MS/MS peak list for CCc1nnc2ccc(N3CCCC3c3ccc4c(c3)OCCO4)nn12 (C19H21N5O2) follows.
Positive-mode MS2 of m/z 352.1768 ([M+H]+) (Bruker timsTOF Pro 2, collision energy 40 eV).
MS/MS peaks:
117.0703 5%
148.0747 7%
149.0826 84%
164.0938 11%
174.0681 6%
176.0937 21%
177.1012 26%
187.0757 5%
189.0916 27%
190.1015 5%
202.1097 4%
204.1026 7%
216.1248 11%
283.1195 7%
296.1513 27%
352.1776 100%
Collision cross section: 188.1
